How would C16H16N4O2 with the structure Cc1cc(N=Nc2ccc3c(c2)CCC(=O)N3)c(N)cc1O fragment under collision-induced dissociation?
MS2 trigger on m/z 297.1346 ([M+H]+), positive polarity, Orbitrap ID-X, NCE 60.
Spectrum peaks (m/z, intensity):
M/Z	int %
68.0129	18
91.0540	31
117.0572	21
118.0650	63
133.0760	100
134.0838	24
161.0711	54
162.0789	68
